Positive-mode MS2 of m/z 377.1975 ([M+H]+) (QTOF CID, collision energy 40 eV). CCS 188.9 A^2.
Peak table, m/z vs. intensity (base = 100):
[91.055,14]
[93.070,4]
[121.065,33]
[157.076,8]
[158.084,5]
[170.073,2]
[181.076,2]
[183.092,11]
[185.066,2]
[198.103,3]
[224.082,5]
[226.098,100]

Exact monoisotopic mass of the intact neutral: 376.1899. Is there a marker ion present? 91.055 = benzyl/tropylium. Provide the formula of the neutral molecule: C22H24N4O2. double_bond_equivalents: 13. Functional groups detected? methoxy, urea, benzene ring, pyrazole. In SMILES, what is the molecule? COc1ccccc1CN(C)C(=O)Nc1c2c(nn1-c1ccccc1)CCC2.
